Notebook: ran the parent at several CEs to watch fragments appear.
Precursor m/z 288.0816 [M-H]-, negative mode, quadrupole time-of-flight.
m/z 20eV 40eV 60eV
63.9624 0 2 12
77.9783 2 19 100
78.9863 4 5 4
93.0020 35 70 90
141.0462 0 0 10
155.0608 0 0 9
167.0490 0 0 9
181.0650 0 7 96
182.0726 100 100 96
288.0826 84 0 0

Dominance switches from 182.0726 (C11H8N3-) to 77.9783 (CH2O2S-) across the collision energy range.
Q: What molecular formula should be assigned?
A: C14H15N3O2S
Q: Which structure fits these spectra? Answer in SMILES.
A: Cc1cccc2c(NCCS(C)(=O)=O)c(C#N)cnc12
